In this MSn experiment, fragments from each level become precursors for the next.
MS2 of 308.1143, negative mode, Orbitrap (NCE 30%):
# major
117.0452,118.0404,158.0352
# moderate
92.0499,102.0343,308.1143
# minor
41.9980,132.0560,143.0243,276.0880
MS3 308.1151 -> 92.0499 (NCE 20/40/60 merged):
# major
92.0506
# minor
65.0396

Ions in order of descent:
C16H14N5O2- -(C10H8N4O2)-> C6H6N-
Which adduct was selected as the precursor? [M-H]-. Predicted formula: C16H15N5O2. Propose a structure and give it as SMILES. COc1ccccc1C=NNC(=O)Cn1nc2ccccc2n1. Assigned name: 2-(2H-benzotriazol-2-yl)-N'-[(E)-(2-methoxyphenyl)methylidene]acetohydrazide.
